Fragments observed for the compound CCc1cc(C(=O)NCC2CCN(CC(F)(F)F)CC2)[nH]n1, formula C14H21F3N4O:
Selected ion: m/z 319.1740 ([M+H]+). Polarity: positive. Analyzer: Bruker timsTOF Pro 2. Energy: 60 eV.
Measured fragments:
{"x": [92.031, 108.032, 110.022, 112.037, 123.056, 126.053, 138.053, 150.053, 151.061, 152.069, 180.100],
 "RelativeIntensity": [0.025, 0.048, 0.099, 0.062, 1.000, 0.100, 0.053, 0.021, 0.021, 0.069, 0.232],
 "annotation": ["C3H4F2N+", "C5H4N2O+", "C3H3F3N+", "C3H5F3N+", "C6H7N2O+", "C4H7F3N+", "C5H7F3N+", "C6H7F3N+", "", "C6H9F3N+", "C8H13F3N+"]}
